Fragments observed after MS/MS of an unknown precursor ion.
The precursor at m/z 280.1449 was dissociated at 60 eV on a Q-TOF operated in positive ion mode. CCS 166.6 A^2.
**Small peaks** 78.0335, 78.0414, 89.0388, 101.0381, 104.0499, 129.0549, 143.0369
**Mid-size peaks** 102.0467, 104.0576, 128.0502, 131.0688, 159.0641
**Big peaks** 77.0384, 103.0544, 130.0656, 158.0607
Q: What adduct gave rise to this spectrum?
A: [M+H]+
Q: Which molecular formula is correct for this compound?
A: C17H17N3O
Q: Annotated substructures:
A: amide; benzene ring; pyridine; indole
Q: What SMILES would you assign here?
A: CC(NC(=O)c1cn(C)c2ccccc12)c1ccccn1
